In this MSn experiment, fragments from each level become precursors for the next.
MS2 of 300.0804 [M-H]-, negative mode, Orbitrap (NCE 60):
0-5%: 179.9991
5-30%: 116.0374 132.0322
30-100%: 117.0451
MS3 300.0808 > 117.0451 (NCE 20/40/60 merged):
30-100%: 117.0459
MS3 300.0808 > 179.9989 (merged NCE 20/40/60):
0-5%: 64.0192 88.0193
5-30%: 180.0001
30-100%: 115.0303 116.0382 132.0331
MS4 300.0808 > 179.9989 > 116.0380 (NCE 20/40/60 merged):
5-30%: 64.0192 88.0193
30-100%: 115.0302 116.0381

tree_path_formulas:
C15H14N3O2S- -(C8H9NO2S)-> C7H5N2-
C15H14N3O2S- -(C8H10N)-> C7H4N2O2S- -(O2S)-> C7H4N2-
Write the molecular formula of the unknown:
C15H15N3O2S
Any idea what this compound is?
N-(3-ethylphenyl)-1H-pyrrolo[2,3-b]pyridine-3-sulfonamide
Proposed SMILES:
CCc1cccc(NS(=O)(=O)c2c[nH]c3ncccc23)c1
